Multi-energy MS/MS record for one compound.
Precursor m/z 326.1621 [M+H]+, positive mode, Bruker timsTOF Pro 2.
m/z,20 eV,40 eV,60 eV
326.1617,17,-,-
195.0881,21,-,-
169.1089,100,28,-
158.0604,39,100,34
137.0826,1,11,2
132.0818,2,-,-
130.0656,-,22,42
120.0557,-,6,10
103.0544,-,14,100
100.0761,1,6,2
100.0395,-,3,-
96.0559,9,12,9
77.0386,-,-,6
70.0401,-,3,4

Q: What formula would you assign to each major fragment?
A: 195.0881 C8H11N4O2+, 169.1089 C7H13N4O+, 158.0604 C10H8NO+, 137.0826 C6H9N4+, 130.0656 C9H8N+, 120.0557 C6H6N3+, 96.0559 C4H6N3+
Q: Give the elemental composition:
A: C17H19N5O2
Q: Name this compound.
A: 2-[(2S,4R)-4-methoxy-2-(1H-1,2,4-triazol-5-yl)pyrrolidine-1-carbonyl]-6-methyl-1H-indole
Q: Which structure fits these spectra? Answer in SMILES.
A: COC1CC(c2ncn[nH]2)N(C(=O)c2cc3ccc(C)cc3[nH]2)C1
